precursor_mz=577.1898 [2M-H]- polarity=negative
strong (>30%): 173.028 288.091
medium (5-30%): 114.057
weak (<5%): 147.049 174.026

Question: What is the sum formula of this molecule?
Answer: C12H19NO5S
Question: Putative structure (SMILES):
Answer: O=C(O)C1CCN(C(=O)CS(=O)(=O)C2CCCC2)C1
Question: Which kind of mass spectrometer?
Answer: Bruker timsTOF Pro 2
Question: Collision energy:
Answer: 40 eV
Question: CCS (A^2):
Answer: 229.5
